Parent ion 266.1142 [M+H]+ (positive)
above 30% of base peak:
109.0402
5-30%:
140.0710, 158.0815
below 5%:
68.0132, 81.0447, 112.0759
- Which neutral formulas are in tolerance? C12H15N3O4 (+2.5 ppm), C10H20NO5P (-3.7 ppm), C11H20ClNO4 (-4.4 ppm), C12H15F4NO (-7.7 ppm), C11H18F2NO2P (+9.8 ppm); 17 CHNOPSFCl formulas within 10 ppm
- Best-fit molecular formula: C12H15N3O4
- Report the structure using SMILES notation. Cc1[nH]cnc1C(=O)N1CC2COCC2(C(=O)O)C1
- Instrument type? Bruker timsTOF Pro 2
- CE: 40 eV
- Collision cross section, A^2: 158.1
